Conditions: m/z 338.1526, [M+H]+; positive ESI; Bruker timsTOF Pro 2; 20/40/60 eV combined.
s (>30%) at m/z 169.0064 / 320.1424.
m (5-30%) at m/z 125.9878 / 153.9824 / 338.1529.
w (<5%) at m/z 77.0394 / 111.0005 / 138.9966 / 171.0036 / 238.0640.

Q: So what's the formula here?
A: C18H24ClNO3
Q: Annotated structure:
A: COc1cccc(Cl)c1C(=O)N1CCCC1C1CCCCC1O
